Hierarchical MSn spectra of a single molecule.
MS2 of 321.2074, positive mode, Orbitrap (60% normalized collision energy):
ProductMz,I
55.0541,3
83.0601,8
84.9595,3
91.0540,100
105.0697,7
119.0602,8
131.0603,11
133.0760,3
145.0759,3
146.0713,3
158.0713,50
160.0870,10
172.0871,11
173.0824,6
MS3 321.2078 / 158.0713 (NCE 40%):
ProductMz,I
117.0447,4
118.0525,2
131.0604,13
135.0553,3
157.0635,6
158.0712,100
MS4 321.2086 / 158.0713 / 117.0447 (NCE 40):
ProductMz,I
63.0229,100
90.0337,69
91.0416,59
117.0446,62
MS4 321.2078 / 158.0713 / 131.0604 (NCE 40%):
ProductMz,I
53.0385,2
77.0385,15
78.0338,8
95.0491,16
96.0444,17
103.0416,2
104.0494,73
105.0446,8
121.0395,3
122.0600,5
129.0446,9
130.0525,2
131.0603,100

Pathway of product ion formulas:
C20H25N4+, minus C11H17N gives C9H8N3+, minus C2H3N gives C7H5N2+
C20H25N4+, minus C11H17N gives C9H8N3+, minus CHN gives C8H7N2+
{"adduct": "[M+H]+", "formula": "C20H24N4", "smiles": "Cc1nccn1-c1ncccc1CNC(c1ccccc1)C(C)C"}
